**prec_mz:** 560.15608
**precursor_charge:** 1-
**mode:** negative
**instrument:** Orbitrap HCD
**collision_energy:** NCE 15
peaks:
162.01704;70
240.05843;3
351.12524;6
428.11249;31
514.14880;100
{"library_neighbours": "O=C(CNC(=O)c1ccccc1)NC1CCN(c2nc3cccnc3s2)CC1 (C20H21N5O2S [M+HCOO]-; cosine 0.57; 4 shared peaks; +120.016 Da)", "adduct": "[M+HCOO]-", "neutral_mass": "515.1587", "candidate_formulas": "C20H27F2N7O3S2 (-1.2 ppm), C19H35Cl2F4N3S2 (-1.3 ppm), C27H25ClF3N3O2 (-1.7 ppm); 206 CHNOPSFCl formulas within 5 ppm", "formula": "C27H25ClF3N3O2", "fragments": "351.12524 C21H20ClN2O-; 240.05843 C15H11ClN-; 162.01704 C6H3F3NO-", "rdbe": "15", "class": "Stilbenes", "groups": "amide; nitrile; benzene ring; pyridine; trifluoromethyl; aryl chloride", "smiles": "CC(NC(=O)C(C)(C)Oc1ccc(C(F)(F)F)cn1)C(Cc1ccc(Cl)cc1)c1cccc(C#N)c1"}
